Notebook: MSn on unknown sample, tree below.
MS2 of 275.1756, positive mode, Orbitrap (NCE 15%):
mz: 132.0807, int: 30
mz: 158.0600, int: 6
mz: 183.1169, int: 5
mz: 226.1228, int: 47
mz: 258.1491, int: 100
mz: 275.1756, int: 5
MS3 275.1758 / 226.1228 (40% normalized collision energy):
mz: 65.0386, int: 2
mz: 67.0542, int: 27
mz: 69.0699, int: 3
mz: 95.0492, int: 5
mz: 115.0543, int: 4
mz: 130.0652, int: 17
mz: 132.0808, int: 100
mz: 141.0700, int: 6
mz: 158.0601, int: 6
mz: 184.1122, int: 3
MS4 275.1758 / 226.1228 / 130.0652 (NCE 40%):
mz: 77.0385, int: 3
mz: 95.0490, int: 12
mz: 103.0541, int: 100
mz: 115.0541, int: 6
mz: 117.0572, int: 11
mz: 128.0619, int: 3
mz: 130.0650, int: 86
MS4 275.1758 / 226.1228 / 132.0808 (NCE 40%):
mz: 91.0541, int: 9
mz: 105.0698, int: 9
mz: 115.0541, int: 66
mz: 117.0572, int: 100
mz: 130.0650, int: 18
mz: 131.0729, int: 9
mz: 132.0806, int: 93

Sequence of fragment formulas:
C16H23N2O2+, minus CH7NO gives C15H16NO+, minus C6H8O gives C9H8N+
C16H23N2O2+, minus CH7NO gives C15H16NO+, minus C6H6O gives C9H10N+
Adduct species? [M+H]+
What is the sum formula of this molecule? C16H22N2O2
Can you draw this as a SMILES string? COC1(CC(=O)NC2Cc3ccccc3C2N)CCC1
